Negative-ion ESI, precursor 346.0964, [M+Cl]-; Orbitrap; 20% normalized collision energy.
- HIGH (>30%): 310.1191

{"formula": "C17H17N3O3", "precursor_ion": "C17H17ClN3O3-", "fragments": "310.1191 C17H16N3O3-", "smiles": "Cc1cc(C(=O)N2Cc3ccccc3CC2C(N)=O)cc(=O)[nH]1"}
